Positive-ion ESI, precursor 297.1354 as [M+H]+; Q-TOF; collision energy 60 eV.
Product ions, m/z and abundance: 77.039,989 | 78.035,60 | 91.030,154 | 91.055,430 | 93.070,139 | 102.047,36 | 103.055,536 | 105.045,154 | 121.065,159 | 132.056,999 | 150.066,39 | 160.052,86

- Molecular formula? C16H16N4O2
- SMILES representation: CC(NC(=O)c1ccnc2c1ncn2C)c1cccc(O)c1
